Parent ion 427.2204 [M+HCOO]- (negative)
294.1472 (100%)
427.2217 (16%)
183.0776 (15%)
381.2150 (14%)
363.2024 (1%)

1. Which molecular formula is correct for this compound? C18H30N4O5
2. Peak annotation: 381.2150 C18H29N4O5-, 294.1472 C14H20N3O4-, 183.0776 C8H11N2O3-
3. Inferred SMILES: CC(=O)NCCNC(=O)CCC(=O)N1CCCCC1C(=O)N1CCOCC1
4. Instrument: Bruker timsTOF Pro 2
5. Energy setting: 20 eV
6. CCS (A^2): 199.0
